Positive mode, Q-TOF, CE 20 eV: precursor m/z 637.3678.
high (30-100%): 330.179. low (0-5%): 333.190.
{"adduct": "[2M+H]+", "formula": "C15H22N6O2"}
